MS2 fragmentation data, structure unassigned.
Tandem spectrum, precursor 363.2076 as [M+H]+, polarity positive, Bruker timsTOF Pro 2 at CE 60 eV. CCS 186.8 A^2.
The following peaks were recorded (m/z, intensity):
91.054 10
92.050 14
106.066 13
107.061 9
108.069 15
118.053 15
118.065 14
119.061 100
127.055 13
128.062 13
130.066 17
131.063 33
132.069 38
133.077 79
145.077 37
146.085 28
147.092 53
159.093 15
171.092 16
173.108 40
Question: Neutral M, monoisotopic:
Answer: 362.1994
Question: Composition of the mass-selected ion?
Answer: C23H27N2O2+
Question: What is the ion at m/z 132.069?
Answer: C8H8N2+
Question: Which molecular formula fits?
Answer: C23H26N2O2
Question: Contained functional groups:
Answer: alcohol; aniline nitrogen; benzene ring; piperidine
Question: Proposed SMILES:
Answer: OC1CCN(c2ccccc2NCCOc2ccc3ccccc3c2)CC1
Question: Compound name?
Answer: 1-(2-{[2-(naphthalen-2-yloxy)ethyl]amino}phenyl)piperidin-4-ol
